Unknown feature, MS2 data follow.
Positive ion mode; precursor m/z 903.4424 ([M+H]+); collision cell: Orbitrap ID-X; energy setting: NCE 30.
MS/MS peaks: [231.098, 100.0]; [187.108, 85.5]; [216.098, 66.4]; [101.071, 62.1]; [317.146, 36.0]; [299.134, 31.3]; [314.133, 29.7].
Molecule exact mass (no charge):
902.4345
Which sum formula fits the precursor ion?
C37H63N10O16+
Which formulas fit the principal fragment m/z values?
317.146 C12H21N4O6+, 231.098 C9H15N2O5+, 216.098 C8H14N3O4+, 187.108 C8H15N2O3+, 101.071 C4H9N2O+
Fragment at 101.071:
C4H9N2O+
Which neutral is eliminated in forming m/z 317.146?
C25H42N6O10
What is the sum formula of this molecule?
C37H62N10O16
Unsaturation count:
12
Functional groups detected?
carboxylic acid, amide, alcohol, primary amine, pyrrolidine
Can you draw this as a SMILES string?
CC(NC(=O)C1CCCN1C(=O)C(C)NC(=O)C(NC(=O)C(CCC(N)=O)NC(=O)C(CO)NC(=O)C(NC(=O)C(CCC(=O)O)NC(=O)C(N)C(C)O)C(C)O)C(C)C)C(=O)O
Which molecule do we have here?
Rhodopsin Epitope Tag
